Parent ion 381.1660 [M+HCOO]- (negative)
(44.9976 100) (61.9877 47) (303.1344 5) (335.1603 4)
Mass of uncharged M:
336.1685
Molecular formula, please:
C17H24N2O5
What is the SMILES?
COC(=O)CCCNC(=O)c1ccc(OCC2CCOCC2)nc1
Instrument:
Orbitrap ID-X
Energy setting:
NCE 15
